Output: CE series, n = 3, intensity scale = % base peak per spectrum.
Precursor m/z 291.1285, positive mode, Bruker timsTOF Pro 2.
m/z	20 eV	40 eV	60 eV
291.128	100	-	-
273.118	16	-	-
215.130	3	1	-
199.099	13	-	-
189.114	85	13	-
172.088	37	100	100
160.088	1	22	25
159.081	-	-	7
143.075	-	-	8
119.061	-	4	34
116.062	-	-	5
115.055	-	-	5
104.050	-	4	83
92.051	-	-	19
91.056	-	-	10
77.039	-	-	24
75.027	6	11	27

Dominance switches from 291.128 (C14H19N4OS+) to 172.088 (C10H10N3+) across the collision energy range.
Question: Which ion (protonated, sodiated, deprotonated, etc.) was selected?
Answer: [M+H]+
Question: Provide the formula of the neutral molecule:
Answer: C14H18N4OS
Question: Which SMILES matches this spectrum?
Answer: CSC(C)C(=O)NCCc1nc(-c2ccccc2)n[nH]1
